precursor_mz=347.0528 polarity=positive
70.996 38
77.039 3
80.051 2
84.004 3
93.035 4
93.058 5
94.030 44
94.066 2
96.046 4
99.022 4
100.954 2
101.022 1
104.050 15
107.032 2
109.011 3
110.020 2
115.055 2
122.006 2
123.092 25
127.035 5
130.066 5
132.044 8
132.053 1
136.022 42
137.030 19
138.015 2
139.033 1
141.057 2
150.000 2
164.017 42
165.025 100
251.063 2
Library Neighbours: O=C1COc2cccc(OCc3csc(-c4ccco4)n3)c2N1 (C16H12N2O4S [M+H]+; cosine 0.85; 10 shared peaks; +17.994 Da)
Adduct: [M+H]+
Candidate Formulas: C9H12ClN8O3P (-0.9 ppm), C16H14N2O3S2 (+2.7 ppm), C24H7FO2 (+7.3 ppm); 135 CHNOPSFCl formulas within 10 ppm
Formula: C16H14N2O3S2
Fragments: 165.025 C8H7NOS+; 164.017 C8H6NOS+; 137.030 C7H7NS+; 136.022 C7H6NS+; 104.050 C7H6N+
Groups: amide; benzene ring; furan; thiazole
Smiles: C(C(=O)Nc1ccccc1)S(=O)Cc1csc(-c2ccco2)n1
Name: 2-{[2-(furan-2-yl)-1,3-thiazol-4-yl]methanesulfinyl}-N-phenylacetamide
Instrument: Bruker timsTOF Pro 2
Collision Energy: 60 eV
Ccs: 247.8
